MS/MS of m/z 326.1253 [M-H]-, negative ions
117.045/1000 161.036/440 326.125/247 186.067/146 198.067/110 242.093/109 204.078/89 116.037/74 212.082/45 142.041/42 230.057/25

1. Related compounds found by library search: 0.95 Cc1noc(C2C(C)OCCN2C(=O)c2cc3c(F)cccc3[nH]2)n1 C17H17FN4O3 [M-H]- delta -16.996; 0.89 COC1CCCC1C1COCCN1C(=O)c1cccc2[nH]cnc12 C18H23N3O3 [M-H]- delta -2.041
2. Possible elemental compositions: C16H25NO2S2 (-0.3 ppm), C16H17N5O3 (-1.7 ppm), C9H23ClN7O2P (-4.2 ppm), C14H22N3O4P (-6.8 ppm); 40 CHNOPSFCl formulas within 10 ppm
3. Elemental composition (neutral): C16H17N5O3
4. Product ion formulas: 242.093 C13H12N3O2-; 198.067 C11H8N3O-; 186.067 C10H8N3O-; 161.036 C8H5N2O2-; 117.045 C7H5N2-
5. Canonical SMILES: Cc1noc(C2C(C)OCCN2C(=O)c2cc3cnccc3[nH]2)n1
6. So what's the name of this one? (2R,3S)-2-methyl-3-(3-methyl-1,2,4-oxadiazol-5-yl)-4-{1H-pyrrolo[3,2-c]pyridine-2-carbonyl}morpholine
7. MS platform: Bruker timsTOF Pro 2
8. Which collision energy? 20/40/60 eV combined
9. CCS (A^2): 180.3
